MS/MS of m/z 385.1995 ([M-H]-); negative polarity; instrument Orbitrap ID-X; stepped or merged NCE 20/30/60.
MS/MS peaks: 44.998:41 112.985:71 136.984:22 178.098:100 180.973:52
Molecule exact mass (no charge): 386.2066. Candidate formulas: C19H26N6O3 (+0.4 ppm), C16H30ClF3N4O (+1.9 ppm), C14H29F3N6OS (-2.0 ppm), C17H31N4O4P (-3.9 ppm); 36 CHNOPSFCl formulas within 5 ppm. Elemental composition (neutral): C19H26N6O3. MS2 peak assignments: 178.098 C9H12N3O-. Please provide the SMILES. n1cc(NC(=O)NC2CCCOC2c2cnn(C)c2)ccc1N1CCOCC1.
